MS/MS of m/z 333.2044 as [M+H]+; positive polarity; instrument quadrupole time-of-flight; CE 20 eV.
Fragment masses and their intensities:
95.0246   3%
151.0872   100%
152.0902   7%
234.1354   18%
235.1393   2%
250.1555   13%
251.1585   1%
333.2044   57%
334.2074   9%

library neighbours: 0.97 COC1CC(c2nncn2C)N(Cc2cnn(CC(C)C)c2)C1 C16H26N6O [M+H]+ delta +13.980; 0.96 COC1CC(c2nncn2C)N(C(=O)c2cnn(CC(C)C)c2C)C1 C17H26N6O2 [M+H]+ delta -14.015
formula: C16H24N6O2
precursor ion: C16H25N6O2+
smiles: COC1CC(c2nncn2C)N(C(=O)c2cnn(CC(C)C)c2)C1
